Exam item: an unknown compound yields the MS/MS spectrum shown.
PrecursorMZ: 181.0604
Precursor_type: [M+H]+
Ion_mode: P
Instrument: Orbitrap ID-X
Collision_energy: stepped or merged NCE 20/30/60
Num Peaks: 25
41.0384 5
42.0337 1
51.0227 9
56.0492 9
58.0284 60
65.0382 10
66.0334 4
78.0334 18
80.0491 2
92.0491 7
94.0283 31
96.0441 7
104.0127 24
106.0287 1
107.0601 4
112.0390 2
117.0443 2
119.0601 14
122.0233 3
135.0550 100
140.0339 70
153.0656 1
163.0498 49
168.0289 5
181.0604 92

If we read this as [M+H]+, the neutral should be 181.0604 - 1.0073 = 180.0531 Da.
We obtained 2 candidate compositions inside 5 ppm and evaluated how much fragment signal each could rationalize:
C6H10F2N2S -0.8 ppm, 25%
C8H8N2O3 -2.0 ppm, 99%
m/z 135.0550 fits C7H7N2O+ from C8H8N2O3 but has no sub-formula in C6H10F2N2S.
Preferred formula C8H8N2O3 -- -2.0 ppm, RDBE 6, strongest fragment support.
Breaking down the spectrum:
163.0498 C8H7N2O2+, loss of water (H2O)
135.0550 C7H7N2O+, loss of formic acid (or H2O + CO) (CH2O2)
119.0601 C7H7N2+, loss of CH2O3
104.0127 C6H2NO+, loss of C2H7NO2
96.0441 C5H6NO+, loss of C3H3NO2
94.0283 C5H4NO+, loss of C3H5NO2
92.0491 C6H6N+, loss of C2H3NO3
78.0334 C5H4N+, loss of C3H5NO3
58.0284 C2H4NO+, loss of C6H5NO2
Putative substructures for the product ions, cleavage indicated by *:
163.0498 *C(=O)c1cccc(C(=O)NC)n1
135.0550 *c1cccc(C(=O)NC)n1
78.0334 *c1cccc(*)n1
58.0284 *C(=O)NC
Structure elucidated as CNC(=O)c1cccc(C(=O)O)n1; its formula is C8H8N2O3.
